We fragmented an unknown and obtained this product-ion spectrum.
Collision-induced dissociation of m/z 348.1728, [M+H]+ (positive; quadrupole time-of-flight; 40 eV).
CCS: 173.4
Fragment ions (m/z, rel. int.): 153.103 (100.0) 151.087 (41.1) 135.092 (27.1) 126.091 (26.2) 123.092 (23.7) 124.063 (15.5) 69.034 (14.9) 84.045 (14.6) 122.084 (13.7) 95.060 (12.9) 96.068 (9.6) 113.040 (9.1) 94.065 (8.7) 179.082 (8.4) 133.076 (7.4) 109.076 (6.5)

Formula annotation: C18H22FN3O3. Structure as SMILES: CC(CNC(=O)C1CCOC1c1ccnn1C)Oc1cccc(F)c1. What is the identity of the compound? (2R,3R)-N-[2-(3-fluorophenoxy)propyl]-2-(1-methyl-1H-pyrazol-5-yl)oxolane-3-carboxamide.
